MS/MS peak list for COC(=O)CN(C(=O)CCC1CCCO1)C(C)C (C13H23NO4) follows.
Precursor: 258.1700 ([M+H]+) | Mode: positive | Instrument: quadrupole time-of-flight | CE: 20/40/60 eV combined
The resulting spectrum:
77.038 3
79.054 15
81.033 3
81.070 24
85.028 29
90.055 7
109.065 9
127.076 100
132.102 32
258.170 11
